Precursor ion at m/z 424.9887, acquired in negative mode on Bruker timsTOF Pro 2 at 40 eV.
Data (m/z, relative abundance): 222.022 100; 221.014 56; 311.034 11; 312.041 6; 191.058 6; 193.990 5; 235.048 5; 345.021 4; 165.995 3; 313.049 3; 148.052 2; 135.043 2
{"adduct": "[M-H]-", "formula": "C16H12Cl2N4O4S", "smiles": "O=C(O)CCc1nc2c(=O)[nH]c(SCc3c(Cl)cccc3Cl)nc2nc1O"}
